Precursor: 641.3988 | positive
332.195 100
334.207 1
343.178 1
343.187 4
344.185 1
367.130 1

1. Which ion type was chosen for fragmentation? [2M+Na]+
2. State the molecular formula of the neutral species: C16H27N3O3
3. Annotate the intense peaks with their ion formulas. 332.195 C16H27N3NaO3+
4. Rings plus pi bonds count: 5
5. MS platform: Bruker timsTOF Pro 2
6. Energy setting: 20 eV
7. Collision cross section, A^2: 254.3
